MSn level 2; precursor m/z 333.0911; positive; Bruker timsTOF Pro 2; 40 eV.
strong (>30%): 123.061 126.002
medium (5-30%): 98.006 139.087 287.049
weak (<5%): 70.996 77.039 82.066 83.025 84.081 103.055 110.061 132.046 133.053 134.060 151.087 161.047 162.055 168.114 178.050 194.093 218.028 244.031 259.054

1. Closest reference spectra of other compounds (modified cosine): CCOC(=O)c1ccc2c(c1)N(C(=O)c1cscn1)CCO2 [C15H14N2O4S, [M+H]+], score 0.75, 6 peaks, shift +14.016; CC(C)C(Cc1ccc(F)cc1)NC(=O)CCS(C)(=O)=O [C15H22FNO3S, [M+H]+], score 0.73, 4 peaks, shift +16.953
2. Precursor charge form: [M+H]+
3. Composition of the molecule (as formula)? C16H16N2O4S
4. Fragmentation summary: 287.049 C14H11N2O3S+; 194.093 C11H14O3+; 162.055 C9H8NO2+; 126.002 C5H4NOS+; 98.006 C4H4NS+
5. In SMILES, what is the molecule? CCOC(=O)c1ccc2c(c1)N(C(=O)c1scnc1C)CCO2
6. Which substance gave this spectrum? ethyl 4-(4-methyl-1,3-thiazole-5-carbonyl)-3,4-dihydro-2H-1,4-benzoxazine-6-carboxylate
